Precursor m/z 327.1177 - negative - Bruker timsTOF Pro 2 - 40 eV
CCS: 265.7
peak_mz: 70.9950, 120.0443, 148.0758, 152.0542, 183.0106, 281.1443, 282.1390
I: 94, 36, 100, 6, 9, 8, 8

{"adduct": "[M-H]-", "formula": "C18H20N2O2S", "smiles": "Cc1nc(CC2CC2)sc1C(=O)N1CCCc2cccc(O)c21"}
